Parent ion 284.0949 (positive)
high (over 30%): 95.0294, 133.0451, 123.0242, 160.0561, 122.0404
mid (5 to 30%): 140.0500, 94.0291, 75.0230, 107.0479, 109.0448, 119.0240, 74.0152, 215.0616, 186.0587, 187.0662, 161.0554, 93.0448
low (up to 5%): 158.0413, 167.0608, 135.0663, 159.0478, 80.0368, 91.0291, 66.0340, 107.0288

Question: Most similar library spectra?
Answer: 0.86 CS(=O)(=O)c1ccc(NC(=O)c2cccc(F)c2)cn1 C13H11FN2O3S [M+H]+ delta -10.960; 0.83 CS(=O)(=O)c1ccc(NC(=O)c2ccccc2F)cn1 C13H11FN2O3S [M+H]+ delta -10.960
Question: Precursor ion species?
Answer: [M+H]+
Question: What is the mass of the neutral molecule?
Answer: 283.0869
Question: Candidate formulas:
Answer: C8H18ClN5O2S (+2.3 ppm), C14H10FN5O (+2.4 ppm), C7H18N5O3PS (+2.9 ppm), C12H15FN3O2P (-3.4 ppm), C11H14FN5OS (-9.5 ppm); 28 CHNOPSFCl formulas within 10 ppm
Question: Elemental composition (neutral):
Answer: C14H10FN5O
Question: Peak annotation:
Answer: 123.0242 C7H4FO+, 122.0404 C7H5FN+, 95.0294 C6H4F+
Question: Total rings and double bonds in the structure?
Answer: 12
Question: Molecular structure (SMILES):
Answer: O=C(Nc1ccc(-n2cncn2)nc1)c1ccc(F)cc1
Question: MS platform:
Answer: Bruker timsTOF Pro 2
Question: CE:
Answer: 60 eV
Question: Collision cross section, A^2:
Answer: 170.8
